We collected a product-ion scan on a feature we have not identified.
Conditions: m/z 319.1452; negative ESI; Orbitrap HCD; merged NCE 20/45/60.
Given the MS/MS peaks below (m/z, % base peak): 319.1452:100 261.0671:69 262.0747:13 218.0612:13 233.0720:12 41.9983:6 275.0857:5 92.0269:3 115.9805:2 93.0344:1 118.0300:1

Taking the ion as [M-H]-, the neutral mass is 319.1452 + 1.0073 = 320.1525 Da.
Only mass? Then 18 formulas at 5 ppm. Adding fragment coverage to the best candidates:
C20H20N2O2 0.0 ppm, 95%
C12H22ClFN6O -0.9 ppm, 94%
C10H18F2N8O2 +1.2 ppm, 95%
Parsimony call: C20H20N2O2 (0.0 ppm, RDBE 12) beats C10H18F2N8O2, which covers the fragments equally but needs more heteroatom kinds.
Fragment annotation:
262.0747 C16H10N2O2-, loss of C4H9
261.0671 C16H9N2O2-, loss of C4H10
233.0720 C15H9N2O-, loss of C5H10O
41.9983 CNO-, loss of C19H19NO; cyanate
Fragments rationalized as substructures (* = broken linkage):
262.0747 *Oc1ccc(C(=O)Nc2cccc3ncccc23)cc1
261.0671 *Oc1ccc(C(=O)Nc2cccc3ncccc23)cc1
Final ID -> CC(C)COc1ccc(C(=O)Nc2cccc3ncccc23)cc1 | C20H20N2O2
